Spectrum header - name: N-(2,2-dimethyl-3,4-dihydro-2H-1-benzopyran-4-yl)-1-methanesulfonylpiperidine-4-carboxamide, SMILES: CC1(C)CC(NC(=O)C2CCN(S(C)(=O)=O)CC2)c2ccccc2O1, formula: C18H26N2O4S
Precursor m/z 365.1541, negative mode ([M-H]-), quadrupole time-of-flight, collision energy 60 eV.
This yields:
strong (>30%): 93.0345 93.9975 118.0299 120.0461
medium (5-30%): 78.9734
weak (<5%): 78.9855
Collision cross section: 188.3
